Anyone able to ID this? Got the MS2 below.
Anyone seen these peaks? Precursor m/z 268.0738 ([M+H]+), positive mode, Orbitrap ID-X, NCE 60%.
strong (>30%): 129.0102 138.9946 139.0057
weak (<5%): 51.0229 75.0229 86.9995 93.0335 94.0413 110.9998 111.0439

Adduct [M+H]+ -> M = 268.0738 - 1.0073 = 267.0665 Da
Of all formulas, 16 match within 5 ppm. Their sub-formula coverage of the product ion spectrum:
C6H13F4N3O2S +0.2 ppm, 53%
C8H11F2N3O5 -0.6 ppm, 76%
C13H14ClNO3 +1.1 ppm, 77%
C12H14NO4P +1.8 ppm, 77%
C11H10FN3O4 +3.7 ppm, 75%
Tied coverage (C13H14ClNO3 / C12H14NO4P). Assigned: C13H14ClNO3 | +1.1 ppm | RDBE 7
Reading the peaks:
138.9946 C7H4ClO+, loss of C6H11NO2
111.0439 C6H7O2+, loss of C7H8ClNO
110.9998 C6H4Cl+, loss of C7H11NO3
93.0335 C6H5O+, loss of C7H10ClNO2
Cleaved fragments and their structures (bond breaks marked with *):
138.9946 *C(=O)c1ccc(Cl)cc1
111.0439 *CCC(CC*)C(=O)O
110.9998 *c1ccc(Cl)cc1
Verdict: O=C(O)C1CCN(C(=O)c2ccc(Cl)cc2)CC1 (formula C13H14ClNO3).
